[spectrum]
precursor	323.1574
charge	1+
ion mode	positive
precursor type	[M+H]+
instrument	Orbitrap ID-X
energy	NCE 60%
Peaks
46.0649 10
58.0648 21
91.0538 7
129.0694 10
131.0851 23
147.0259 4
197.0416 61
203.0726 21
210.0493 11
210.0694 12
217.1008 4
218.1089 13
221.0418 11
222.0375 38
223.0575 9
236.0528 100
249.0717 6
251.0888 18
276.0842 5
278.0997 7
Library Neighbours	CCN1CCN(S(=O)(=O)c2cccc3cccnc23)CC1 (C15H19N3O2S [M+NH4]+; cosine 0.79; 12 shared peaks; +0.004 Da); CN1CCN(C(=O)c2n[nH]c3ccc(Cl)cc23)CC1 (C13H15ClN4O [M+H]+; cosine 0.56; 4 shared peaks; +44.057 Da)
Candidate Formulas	C12H18N8O3 (-0.2 ppm), C19H24ClFO (+0.5 ppm), C20H22N2S (-0.8 ppm), C11H22N4O7 (+4.0 ppm), C22H23Cl (+4.0 ppm); 21 CHNOPSFCl formulas within 5 ppm
Formula	C20H22N2S
Fragments	236.0528 C15H10NS+; 222.0375 C14H8NS+; 203.0726 C15H9N+; 197.0416 C13H9S+; 131.0851 C10H11+
Diagnostic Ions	58.0648 = dimethyliminium
Rdbe	11
Smiles	C1(CCCN(C)C)c2ccccc2Sc2ccccc2C1C#N
